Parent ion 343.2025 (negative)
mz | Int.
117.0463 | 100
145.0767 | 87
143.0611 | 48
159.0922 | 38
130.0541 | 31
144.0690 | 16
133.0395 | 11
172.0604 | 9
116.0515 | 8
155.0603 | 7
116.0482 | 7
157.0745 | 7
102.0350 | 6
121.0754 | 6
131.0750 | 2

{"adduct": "[M-H]-", "formula": "C20H28N2O3", "smiles": "CC1CN(c2ccccc2NC(=O)C2CC23CCOCC3)CC(C)O1", "instrument": "Bruker timsTOF Pro 2", "collision_energy": "60 eV", "ccs": "187.3"}
